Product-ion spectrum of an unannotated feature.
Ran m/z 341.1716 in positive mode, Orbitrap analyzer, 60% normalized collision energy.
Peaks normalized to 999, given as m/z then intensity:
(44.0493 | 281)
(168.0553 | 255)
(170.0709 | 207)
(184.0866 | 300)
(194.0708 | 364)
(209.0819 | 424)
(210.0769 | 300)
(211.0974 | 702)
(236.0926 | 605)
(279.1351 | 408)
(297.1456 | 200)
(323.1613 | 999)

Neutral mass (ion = [M+H]+): 341.1716 - 1.0073 = 340.1643 Da.
There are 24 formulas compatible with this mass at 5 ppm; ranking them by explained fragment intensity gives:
C17H20N6O2 -1.3 ppm, 100%
C9H21F5N6O2 -0.9 ppm, 81%
C13H25FN2O7 -0.8 ppm, 78%
Highest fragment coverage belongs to C17H20N6O2, which deviates by -1.3 ppm and has RDBE 11.
Top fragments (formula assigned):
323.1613 C17H19N6O+, loss of water (H2O)
297.1456 C15H17N6O+, loss of C2H4O
279.1351 C15H15N6+, loss of C2H6O2
236.0926 C13H10N5+, loss of C4H11NO2
210.0769 C11H8N5+, loss of C6H13NO2
209.0819 C12H9N4+, loss of C5H12N2O2
44.0493 C2H6N+, loss of C15H15N5O2
Output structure OCCNc1nc(N2CCOCC2)c2cnn(-c3ccccc3)c2n1, formula C17H20N6O2.
